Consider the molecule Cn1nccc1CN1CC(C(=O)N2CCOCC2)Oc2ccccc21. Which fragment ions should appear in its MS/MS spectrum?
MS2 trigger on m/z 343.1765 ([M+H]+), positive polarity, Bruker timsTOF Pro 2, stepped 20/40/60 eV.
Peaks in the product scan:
Abundant (over 30%): [95.0611 343.1774]
Less abundant (5 to 30%): [162.0557 228.1139 261.1240]
Low abundance (up to 5%): [88.0768 97.0767 114.0556 133.0527 146.0608 148.0765 161.0479 174.0558 202.0985 248.1161]
